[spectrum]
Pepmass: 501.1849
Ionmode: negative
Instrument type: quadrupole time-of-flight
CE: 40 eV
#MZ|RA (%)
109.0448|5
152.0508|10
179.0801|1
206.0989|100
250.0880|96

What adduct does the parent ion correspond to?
[2M-H]-
Molecular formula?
C13H14FNO3
Proposed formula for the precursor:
C26H27F2N2O6-
So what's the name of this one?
1-(3-fluoro-4-methylbenzoyl)pyrrolidine-3-carboxylic acid
Proposed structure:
Cc1ccc(C(=O)N2CCC(C(=O)O)C2)cc1F
